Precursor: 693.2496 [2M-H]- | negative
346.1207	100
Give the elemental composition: C20H17N3O3
What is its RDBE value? 14
Which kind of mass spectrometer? Bruker timsTOF Pro 2
Collision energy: 20 eV
Collision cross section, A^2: 267.5
